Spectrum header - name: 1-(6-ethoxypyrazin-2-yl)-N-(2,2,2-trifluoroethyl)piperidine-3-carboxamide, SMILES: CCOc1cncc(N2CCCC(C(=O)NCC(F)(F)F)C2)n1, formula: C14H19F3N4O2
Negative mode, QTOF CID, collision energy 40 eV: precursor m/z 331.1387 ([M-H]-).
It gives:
INTENSE (30-100%): [68.9957 [CF3-] / 103.9951 [C3F2NO-] / 110.0358 [C4H4N3O-] / 120.0456 [C7H6NO-] / 134.0354 [C6H4N3O-] / 136.0515 [C6H6N3O-] / 164.0823 [C8H10N3O-] / 176.0833 [C9H10N3O-] / 215.0941 [C11H11N4O-] / 242.0816 / 243.0892]
MODERATE (5-30%): [92.0506 [C6H6N-] / 122.0373 / 160.0585 [C7H8F2NO-] / 206.1286 [C11H16N3O-] / 213.0780 [C11H9N4O-]]
CCS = 178.3
